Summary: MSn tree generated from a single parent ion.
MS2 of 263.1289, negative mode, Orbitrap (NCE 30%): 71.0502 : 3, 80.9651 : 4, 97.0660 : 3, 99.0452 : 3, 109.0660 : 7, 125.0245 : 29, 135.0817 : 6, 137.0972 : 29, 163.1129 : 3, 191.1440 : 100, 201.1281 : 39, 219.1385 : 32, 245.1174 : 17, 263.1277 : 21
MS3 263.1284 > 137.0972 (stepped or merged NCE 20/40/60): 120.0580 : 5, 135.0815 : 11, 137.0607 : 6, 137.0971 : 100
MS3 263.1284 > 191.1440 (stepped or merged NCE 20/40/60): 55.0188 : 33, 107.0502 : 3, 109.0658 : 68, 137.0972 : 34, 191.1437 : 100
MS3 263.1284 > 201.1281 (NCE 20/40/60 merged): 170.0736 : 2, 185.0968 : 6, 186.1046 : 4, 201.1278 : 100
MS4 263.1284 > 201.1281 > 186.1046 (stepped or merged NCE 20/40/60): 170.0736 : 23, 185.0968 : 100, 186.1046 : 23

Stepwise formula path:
C15H19O4- -(C2O3)-> C13H19O-
C15H19O4- -(CH2O3)-> C14H17O- -(CH3)-> C13H14O-
adduct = [M-H]-
formula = C15H20O4
class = Terpene lactones
smiles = CC1=CCCC(C)C(=O)CC2=C(C)C(=O)OC2(O)C1
name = (9E)-11a-hydroxy-3,6,10-trimethyl-6,7,8,11-tetrahydro-4H-cyclodeca[b]furan-2,5-dione
main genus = Curcuma
